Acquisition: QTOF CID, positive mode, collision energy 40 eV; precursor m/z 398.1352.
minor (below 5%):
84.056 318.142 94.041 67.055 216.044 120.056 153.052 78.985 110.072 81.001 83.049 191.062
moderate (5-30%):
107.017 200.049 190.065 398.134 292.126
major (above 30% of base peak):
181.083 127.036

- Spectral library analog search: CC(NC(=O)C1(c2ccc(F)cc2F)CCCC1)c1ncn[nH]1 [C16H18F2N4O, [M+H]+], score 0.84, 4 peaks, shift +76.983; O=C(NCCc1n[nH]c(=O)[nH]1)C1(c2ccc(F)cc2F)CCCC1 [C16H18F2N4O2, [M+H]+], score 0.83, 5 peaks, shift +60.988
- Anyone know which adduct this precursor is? [M+H]+
- Suggest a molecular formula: C18H21F2N3O3S
- Proposed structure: S(C)(=O)(=O)CCn1ccc(NC(=O)C2(c3cc(F)cc(F)c3)CCCC2)n1
